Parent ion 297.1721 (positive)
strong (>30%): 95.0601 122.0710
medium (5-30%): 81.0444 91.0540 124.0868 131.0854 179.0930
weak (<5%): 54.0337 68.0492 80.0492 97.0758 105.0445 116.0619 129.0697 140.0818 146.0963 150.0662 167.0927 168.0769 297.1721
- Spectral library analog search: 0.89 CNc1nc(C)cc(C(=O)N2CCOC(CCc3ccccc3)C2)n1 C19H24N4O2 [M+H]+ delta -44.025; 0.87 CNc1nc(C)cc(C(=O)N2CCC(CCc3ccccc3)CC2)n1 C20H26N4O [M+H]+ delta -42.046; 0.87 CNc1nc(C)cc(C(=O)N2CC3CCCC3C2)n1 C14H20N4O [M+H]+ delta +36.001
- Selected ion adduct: [M+H]+
- Possible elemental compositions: C14H21FN4O2 (-0.1 ppm), C16H25ClN2O (-2.4 ppm), C17H20N4O (+3.8 ppm), C13H25FO6 (+4.4 ppm); 9 CHNOPSFCl formulas within 5 ppm
- Proposed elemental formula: C17H20N4O
- Key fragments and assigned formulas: 131.0854 C10H11+; 122.0710 C6H8N3+; 95.0601 C5H7N2+
- SMILES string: CNc1nc(C)cc(C(=O)N2CCC(c3ccccc3)C2)n1
- Instrument: Orbitrap ID-X
- Energy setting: 45% (normalized)
